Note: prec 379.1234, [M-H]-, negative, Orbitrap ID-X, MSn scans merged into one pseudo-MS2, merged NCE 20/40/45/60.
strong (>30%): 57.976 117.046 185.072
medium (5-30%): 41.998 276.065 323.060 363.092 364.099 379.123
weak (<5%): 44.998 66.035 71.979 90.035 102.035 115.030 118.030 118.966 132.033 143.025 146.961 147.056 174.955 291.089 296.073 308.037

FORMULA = C20H20N4O2S
SMILES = COc1ccc(N(C)c2nnc(-c3ccc(NC(=O)C4CC4)cc3)s2)cc1
